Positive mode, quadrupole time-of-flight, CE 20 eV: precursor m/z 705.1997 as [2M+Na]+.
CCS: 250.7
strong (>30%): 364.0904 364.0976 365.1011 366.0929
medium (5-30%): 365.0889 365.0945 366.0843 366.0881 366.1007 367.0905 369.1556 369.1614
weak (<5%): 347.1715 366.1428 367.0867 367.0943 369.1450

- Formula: C17H16ClN5O
- What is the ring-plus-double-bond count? 12
